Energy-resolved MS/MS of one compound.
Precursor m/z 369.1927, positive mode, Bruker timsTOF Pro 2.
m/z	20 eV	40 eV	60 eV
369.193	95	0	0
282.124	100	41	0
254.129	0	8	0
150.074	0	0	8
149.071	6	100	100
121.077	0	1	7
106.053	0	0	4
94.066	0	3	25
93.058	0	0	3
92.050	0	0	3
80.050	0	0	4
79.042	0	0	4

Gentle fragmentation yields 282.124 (C16H16N3O2+) as the main ion, while stronger fragmentation makes 149.071 (C8H9N2O+) the main ion.
Adduct: [M+H]+. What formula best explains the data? C20H24N4O3. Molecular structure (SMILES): Cc1ccc(NC(=O)c2ccc(N(C)C)nc2)cc1C(=O)N1CCOCC1.
